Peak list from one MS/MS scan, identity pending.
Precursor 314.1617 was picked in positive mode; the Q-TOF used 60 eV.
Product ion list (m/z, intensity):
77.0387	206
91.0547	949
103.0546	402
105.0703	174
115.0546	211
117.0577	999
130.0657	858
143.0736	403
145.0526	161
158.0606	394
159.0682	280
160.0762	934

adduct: [M+H]+
formula: C16H19N5O2
smiles: CC(=O)N1CCN(C(=O)c2cn(-c3ccc(C)cc3)nn2)CC1
name: 1-{4-[1-(4-methylphenyl)-1H-1,2,3-triazole-4-carbonyl]piperazin-1-yl}ethan-1-one
